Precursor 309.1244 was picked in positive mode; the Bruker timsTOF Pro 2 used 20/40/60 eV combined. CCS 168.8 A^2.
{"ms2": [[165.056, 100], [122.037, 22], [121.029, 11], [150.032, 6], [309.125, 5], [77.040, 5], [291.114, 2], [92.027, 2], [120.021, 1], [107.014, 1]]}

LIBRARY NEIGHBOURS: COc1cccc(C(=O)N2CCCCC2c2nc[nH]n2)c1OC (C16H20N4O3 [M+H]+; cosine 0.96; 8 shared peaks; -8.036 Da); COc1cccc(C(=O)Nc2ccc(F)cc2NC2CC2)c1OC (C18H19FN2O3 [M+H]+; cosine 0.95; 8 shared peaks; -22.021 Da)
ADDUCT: [M+H]+
CANDIDATE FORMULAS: C15H17FN2O4 (-0.4 ppm), C17H21ClO3 (-2.6 ppm), C18H16N2O3 (+3.3 ppm), C10H21ClN6OS (-4.8 ppm), C15H17F5O (-9.2 ppm); 44 CHNOPSFCl formulas within 10 ppm
FORMULA: C18H16N2O3
SMILES: COc1cccc(C(=O)Nc2cccc3cccnc23)c1OC
